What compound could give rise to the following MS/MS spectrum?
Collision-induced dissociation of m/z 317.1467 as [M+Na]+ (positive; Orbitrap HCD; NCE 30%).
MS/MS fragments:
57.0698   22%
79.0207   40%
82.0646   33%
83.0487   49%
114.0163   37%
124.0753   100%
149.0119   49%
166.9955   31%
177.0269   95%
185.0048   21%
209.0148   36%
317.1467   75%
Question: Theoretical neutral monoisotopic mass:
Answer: 294.1580
Question: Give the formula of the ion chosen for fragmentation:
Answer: C15H22N2NaO4+
Question: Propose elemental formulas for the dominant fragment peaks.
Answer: 124.0753 C7H10NO+; 83.0487 C5H7O+; 82.0646 C5H8N+
Question: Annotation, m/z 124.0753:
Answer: C7H10NO+
Question: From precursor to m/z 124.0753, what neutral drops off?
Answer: C8H12NNaO3
Question: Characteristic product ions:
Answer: 57.0698 = butyl cation
Question: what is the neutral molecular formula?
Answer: C15H22N2O4
Question: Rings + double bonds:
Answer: 6
Question: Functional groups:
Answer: amide, methoxy, pyridine, pyrrolidine
Question: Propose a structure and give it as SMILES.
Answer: c1ncccc1OCC1CC(OC)CN1C(=O)COCC
